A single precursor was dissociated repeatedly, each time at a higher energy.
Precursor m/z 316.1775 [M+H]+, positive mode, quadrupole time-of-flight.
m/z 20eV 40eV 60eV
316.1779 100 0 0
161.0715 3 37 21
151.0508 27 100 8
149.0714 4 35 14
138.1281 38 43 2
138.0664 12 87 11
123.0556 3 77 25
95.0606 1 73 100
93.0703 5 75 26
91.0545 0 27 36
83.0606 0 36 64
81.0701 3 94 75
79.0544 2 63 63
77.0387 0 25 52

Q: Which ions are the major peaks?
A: 138.1281 C9H16N+; 93.0703 C7H9+; 91.0545 C7H7+; 81.0701 C6H9+; 79.0544 C6H7+
Q: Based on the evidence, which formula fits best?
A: C16H21N5O2
Q: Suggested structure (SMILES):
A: Cc1cn2nnc(C(=O)NC(C)C3CC4CCC3C4)c2c(=O)[nH]1
